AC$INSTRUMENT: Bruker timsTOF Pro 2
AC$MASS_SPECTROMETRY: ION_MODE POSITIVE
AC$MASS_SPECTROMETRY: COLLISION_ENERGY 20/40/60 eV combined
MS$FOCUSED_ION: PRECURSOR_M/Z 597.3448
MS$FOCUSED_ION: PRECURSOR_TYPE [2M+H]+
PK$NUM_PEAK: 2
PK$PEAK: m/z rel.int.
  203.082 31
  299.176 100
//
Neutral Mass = 298.1681
Formula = C18H22N2O2
Rdbe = 9
Smiles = Cn1c(C(=O)NC2(C)CCCCC2)cc(=O)c2ccccc21
